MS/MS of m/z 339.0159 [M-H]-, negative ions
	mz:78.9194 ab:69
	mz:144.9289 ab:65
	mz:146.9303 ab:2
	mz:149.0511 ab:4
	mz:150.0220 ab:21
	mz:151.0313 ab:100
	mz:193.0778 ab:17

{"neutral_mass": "340.0223", "formula": "C14H14BrFN2O2", "fragments": "193.0778 C10H10FN2O-; 151.0313 C7H4FN2O-; 149.0511 C8H6FN2-; 144.9289 C4H2BrO-; 78.9194 Br-", "groups": "amide; aniline nitrogen; benzene ring; furan; aryl fluoride; aryl bromide", "smiles": "CC(C)Nc1cc(F)ccc1NC(=O)c1occc1Br", "instrument": "Bruker timsTOF Pro 2", "collision_energy": "40 eV", "ccs": "166.8"}
